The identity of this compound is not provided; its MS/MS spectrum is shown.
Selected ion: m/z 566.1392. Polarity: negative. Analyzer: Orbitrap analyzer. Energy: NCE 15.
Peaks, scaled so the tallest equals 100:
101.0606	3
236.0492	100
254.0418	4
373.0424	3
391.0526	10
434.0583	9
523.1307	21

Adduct [M-H]- -> M = 566.1392 + 1.0073 = 567.1465 Da
Mass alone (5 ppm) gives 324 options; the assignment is C23H29N5O8S2, error +1.3 ppm, RDBE 12.
Identify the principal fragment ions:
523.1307 C22H27N4O7S2-, loss of isocyanic acid (CHNO)
434.0583 C17H16N5O5S2-, loss of C6H12O3
101.0606 C5H9O2-, loss of C18H19N5O6S2
Fragmentation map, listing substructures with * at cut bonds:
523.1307 *OCC1=C(C(=O)OCOC(=O)C(C)(C)C)N2C(=O)C(NC(=O)C(=CCC)c3csc(N)n3)C2SC1
434.0583 *C(=O)C1=C(COC(N)=O)CSC2C(NC(=O)C(=CCC)c3csc(N)n3)C(=O)N12
101.0606 *OC(=O)C(C)(C)C
What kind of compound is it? Beta lactams
Identified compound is Cefcapene pivoxil; C23H29N5O8S2; CCC=C(C(=O)NC1C(=O)N2C(C(=O)OCOC(=O)C(C)(C)C)=C(COC(N)=O)CSC12)c1csc(N)n1
